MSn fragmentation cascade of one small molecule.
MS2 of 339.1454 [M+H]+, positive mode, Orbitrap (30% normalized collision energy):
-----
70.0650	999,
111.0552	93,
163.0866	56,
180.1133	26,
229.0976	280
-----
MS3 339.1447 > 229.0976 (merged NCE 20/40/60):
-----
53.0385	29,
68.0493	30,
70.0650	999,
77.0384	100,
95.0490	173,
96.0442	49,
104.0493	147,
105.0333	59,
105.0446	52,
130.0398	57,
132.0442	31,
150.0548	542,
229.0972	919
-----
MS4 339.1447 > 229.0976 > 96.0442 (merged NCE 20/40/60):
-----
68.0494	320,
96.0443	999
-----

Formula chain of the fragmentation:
C18H19N4O3+ -(C5H6N2O)-> C13H13N2O2+ -(C8H7NO)-> C5H6NO+
formula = C18H18N4O3
smiles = Cc1ccc(OC2CCN(C(=O)Cc3noc4ccccc34)C2)nn1
